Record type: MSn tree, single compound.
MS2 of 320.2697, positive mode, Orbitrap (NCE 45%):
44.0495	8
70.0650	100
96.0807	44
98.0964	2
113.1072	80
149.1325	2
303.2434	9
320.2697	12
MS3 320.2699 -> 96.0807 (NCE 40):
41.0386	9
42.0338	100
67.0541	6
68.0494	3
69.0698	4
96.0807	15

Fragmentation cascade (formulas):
C19H34N3O+ -(C13H24N2O)-> C6H10N+
- Identify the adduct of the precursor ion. [M+H]+
- What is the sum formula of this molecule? C19H33N3O
- SMILES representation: CN(CC12CC3CC(CC(C3)C1)C2)C(=O)CN1CCC(N)CC1
- Known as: N-[(adamantan-1-yl)methyl]-2-(4-aminopiperidin-1-yl)-N-methylacetamide
